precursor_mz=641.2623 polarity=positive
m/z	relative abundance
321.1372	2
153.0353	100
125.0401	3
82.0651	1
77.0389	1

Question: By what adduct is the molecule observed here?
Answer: [2M+H]+
Question: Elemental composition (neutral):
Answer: C15H17FN4O3
Question: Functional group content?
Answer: amide, alcohol, methoxy, benzene ring, pyrrolidine, aryl fluoride
Question: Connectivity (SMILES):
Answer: COc1cc(C(=O)N2CCC(O)(Cn3ccnn3)C2)ccc1F
Question: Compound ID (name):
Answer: 1-(4-fluoro-3-methoxybenzoyl)-3-[(1H-1,2,3-triazol-1-yl)methyl]pyrrolidin-3-ol
Question: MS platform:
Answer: Bruker timsTOF Pro 2
Question: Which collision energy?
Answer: 60 eV
Question: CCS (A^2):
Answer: 236.0
